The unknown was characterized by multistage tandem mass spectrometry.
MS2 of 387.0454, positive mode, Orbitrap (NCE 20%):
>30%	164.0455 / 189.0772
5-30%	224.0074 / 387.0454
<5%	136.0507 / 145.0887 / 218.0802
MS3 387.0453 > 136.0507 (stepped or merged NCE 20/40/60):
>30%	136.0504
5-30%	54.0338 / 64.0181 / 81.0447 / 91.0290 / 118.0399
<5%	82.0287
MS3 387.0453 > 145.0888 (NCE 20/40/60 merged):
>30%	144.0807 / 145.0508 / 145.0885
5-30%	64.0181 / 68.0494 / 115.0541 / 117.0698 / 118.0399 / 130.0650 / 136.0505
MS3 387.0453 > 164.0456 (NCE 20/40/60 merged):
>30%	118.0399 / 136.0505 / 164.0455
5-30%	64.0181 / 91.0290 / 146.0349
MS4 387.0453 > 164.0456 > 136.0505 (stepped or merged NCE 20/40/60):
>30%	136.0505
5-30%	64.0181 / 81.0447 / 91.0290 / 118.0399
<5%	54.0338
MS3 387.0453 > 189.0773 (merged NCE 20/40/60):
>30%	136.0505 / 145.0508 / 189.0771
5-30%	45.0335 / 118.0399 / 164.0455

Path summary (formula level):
C17H16BrN4O2+ -(C7H5BrN3O2)-> C10H11N+
C17H16BrN4O2+ -(C8H7BrO)-> C9H9N4O+
{"adduct": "[M+H]+", "formula": "C17H15BrN4O2", "smiles": "O=C(c1ccc2[nH]cnc2n1)N1CCOC(c2ccc(Br)cc2)C1"}
